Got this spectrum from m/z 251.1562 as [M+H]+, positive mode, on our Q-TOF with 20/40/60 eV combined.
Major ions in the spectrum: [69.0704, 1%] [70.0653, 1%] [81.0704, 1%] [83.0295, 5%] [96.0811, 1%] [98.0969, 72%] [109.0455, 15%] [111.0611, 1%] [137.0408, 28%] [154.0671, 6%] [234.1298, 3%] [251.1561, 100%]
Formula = C14H19FN2O
Smiles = Cc1ccc(F)c(C(=O)NC2CCNCC2C)c1
